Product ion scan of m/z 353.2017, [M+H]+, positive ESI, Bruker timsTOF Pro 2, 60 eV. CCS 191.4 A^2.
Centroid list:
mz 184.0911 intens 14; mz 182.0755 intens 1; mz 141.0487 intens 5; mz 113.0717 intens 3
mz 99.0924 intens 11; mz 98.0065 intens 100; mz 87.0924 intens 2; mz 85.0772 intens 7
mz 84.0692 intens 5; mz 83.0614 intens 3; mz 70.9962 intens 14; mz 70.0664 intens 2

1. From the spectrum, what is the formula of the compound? C17H28N4O2S
2. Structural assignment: O=C(NCCOC1CCCCC1)N1CCN(Cc2cscn2)CC1
